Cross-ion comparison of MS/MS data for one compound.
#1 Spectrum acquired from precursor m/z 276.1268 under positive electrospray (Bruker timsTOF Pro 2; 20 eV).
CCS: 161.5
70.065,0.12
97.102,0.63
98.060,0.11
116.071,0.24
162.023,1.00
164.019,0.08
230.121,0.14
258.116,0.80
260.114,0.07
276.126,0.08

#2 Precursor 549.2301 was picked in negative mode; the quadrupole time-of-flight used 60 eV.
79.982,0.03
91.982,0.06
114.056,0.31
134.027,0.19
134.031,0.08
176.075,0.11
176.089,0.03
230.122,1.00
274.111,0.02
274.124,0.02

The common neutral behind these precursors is 275.1195 from 276.1268 as [M+H]+, 275.1187 from 549.2301 as [2M-H]-.
Formula: C12H21NO4S
Fragments: from the [M+H]+ precursor, 258.116 C12H20NO3S+, 230.121 C11H20NO2S+, 162.023 C5H8NO3S+, 116.071 C5H10NO2+, 97.102 C7H13+
Name: 1-cyclohexylmethanesulfonylpyrrolidine-3-carboxylic acid
Smiles: O=C(O)C1CCN(S(=O)(=O)CC2CCCCC2)C1
